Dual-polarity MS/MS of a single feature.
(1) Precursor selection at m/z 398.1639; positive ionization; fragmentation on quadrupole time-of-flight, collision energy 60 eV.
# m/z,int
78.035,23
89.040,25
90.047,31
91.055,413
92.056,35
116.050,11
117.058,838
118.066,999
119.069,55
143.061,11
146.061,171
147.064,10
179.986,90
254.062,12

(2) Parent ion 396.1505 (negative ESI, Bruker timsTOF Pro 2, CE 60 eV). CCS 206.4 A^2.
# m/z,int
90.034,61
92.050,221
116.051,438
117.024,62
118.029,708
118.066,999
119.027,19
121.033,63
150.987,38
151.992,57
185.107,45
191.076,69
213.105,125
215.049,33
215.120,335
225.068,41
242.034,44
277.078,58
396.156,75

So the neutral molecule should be 397.1566 from 398.1639 as [M+H]+, 397.1578 from 396.1505 as [M-H]-.
Write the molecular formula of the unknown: C22H24ClN3O2. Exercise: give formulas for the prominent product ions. from the [M-H]- precursor, 118.066 C8H8N-, 118.029 C7H4NO-, 116.051 C8H6N-, 92.050 C6H6N-, 90.034 C6H4N-. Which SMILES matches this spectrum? CC1CCCCN1C(=O)c1ccc(NC(=O)C2(c3ccccn3)CC2)cc1Cl.
